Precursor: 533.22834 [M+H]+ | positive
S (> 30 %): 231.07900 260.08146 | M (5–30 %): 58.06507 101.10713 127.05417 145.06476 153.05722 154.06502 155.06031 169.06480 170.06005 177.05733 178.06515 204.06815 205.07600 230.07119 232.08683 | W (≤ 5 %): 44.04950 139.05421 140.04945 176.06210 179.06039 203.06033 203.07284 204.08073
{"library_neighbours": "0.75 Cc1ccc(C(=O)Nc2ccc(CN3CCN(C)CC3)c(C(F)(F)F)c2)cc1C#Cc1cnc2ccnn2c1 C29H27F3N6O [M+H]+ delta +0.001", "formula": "C29H27F3N6O", "precursor_ion": "C29H28F3N6O+", "rdbe": "18", "name": "Ponatinib", "smiles": "Cc1ccc(C(=O)Nc2ccc(CN3CCN(C)CC3)c(C(F)(F)F)c2)cc1C#Cc1cnc2cccnn12", "instrument": "Orbitrap ID-X, MSn scans merged into one pseudo-MS2", "collision_energy": "NCE 20/30/40/60 merged"}
